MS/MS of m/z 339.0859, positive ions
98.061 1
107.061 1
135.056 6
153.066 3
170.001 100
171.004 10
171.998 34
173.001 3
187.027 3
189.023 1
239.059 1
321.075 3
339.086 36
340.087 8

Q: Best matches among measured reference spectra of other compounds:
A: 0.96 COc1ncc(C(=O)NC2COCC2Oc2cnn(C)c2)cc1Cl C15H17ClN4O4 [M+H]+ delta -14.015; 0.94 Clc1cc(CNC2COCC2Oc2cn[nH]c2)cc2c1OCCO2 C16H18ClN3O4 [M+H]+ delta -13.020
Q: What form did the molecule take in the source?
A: [M+H]+
Q: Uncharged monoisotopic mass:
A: 338.0782
Q: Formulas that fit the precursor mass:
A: C15H18F4S2 (+0.1 ppm), C14H15ClN4O4 (+1.3 ppm), C9H18ClF3N4O2S (-1.4 ppm), C11H22Cl2F2N2OS (-3.5 ppm), C8H20Cl2N4O6 (+7.8 ppm); 106 CHNOPSFCl formulas within 10 ppm
Q: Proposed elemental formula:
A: C14H15ClN4O4
Q: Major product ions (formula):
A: 321.075 C14H14ClN4O3+; 170.001 C7H5ClNO2+; 153.066 C7H9N2O2+; 135.056 C7H7N2O+
Q: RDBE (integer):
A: 9
Q: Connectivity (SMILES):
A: COc1ncc(C(=O)NC2COCC2Oc2cn[nH]c2)cc1Cl
Q: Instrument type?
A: Bruker timsTOF Pro 2
Q: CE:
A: 20 eV
Q: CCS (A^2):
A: 174.2
